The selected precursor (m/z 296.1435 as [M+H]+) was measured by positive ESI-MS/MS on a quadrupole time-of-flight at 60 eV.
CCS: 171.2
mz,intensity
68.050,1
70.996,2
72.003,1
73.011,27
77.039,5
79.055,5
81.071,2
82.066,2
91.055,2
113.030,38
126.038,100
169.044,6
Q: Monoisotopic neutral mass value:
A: 295.1354
Q: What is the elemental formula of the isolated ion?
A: C14H22N3O2S+
Q: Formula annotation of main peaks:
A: 169.044 C7H9N2OS+; 126.038 C6H8NS+; 113.030 C5H7NS+
Q: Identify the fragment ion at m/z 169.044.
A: C7H9N2OS+
Q: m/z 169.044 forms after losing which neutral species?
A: C7H13NO
Q: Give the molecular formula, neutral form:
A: C14H21N3O2S
Q: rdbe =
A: 6
Q: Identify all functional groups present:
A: urea, piperidine, thiazole
Q: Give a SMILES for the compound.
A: Cc1csc(CCNC(=O)N2CCC3(CCO3)CC2)n1
